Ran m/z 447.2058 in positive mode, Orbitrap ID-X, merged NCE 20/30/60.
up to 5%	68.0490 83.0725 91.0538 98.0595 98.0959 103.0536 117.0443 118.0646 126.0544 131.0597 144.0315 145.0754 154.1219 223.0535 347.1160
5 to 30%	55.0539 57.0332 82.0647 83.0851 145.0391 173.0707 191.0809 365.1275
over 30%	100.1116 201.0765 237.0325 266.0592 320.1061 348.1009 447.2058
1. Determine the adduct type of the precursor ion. [M+H]+
2. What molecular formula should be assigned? C22H30N4O4S
3. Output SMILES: CCc1nc(-c2ccc(S(=O)(=O)N3CCC(C(=O)NC4CCCCC4)CC3)cc2)no1
4. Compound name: N-CYCLOHEXYL-1-[4-(5-ETHYL-1,2,4-OXADIAZOL-3-YL)BENZENESULFONYL]PIPERIDINE-4-CARBOXAMIDE
